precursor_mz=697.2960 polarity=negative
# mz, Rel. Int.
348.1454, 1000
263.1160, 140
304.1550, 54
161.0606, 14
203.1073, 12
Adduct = [2M-H]-
Formula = C18H23NO6
Precursor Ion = C36H45N2O12-
Rdbe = 8
Groups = carboxylic acid; lactam; methoxy; benzene ring
Smiles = C1(=O)CCC(C(=O)O)C(c2cccc3c2OCCCO3)N1CCOC
Name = 2-(3,4-dihydro-2H-1,5-benzodioxepin-6-yl)-1-(2-methoxyethyl)-6-oxopiperidine-3-carboxylic acid
Instrument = Bruker timsTOF Pro 2
Collision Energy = 20/40/60 eV combined
Ccs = 258.0
